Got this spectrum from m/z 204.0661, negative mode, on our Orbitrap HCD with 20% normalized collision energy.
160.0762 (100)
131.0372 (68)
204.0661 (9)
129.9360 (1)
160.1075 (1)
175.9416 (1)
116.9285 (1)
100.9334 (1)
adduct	[M-H]-
formula	C11H11NO3
fragments	160.0762 C10H10NO-, 131.0372 C8H5NO-
rdbe	7
name	4-Ethoxy-1H-indole-2-carboxylic acid
smiles	CCOc1cccc2[nH]c(C(=O)O)cc12
